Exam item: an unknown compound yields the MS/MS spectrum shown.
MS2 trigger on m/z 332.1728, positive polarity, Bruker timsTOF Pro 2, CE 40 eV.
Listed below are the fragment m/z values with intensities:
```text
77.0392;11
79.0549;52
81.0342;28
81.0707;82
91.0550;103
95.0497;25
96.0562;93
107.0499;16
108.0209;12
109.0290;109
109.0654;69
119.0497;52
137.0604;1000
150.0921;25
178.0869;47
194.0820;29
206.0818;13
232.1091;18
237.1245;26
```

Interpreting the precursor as [M+H]+ gives M = 332.1728 - 1.0073, i.e. 331.1655 Da.
Got 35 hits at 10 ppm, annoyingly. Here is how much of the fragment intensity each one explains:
C13H22FN5O4 -0.2 ppm, 100%
C16H21N5O3 +3.3 ppm, 100%
C11H22ClN9O +5.9 ppm, 100%
C10H22N9O2P +6.4 ppm, 100%
Rather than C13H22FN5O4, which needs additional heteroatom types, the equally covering C16H21N5O3 is selected (+3.3 ppm, RDBE 9).
Key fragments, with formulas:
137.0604 C8H9O2+, loss of C8H13N5O
109.0290 C6H5O2+, loss of C10H17N5O
96.0562 C4H6N3+, loss of C12H16N2O3
91.0550 C7H7+, loss of C9H15N5O3
81.0707 C6H9+, loss of C10H13N5O3
In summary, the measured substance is CCCc1occc1C(=O)N1Cc2nnc(C)n2CC1C(=O)NC, of composition C16H21N5O3.
Why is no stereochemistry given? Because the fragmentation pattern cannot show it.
